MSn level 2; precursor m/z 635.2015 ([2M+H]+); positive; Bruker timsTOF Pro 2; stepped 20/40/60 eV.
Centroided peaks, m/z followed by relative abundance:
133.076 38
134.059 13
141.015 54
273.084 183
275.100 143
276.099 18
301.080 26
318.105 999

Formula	C16H13F2N3O2
Smiles	NC(=O)N1CCc2cc(NC(=O)c3c(F)cccc3F)ccc21
Name	5-(2,6-difluorobenzamido)-2,3-dihydro-1H-indole-1-carboxamide
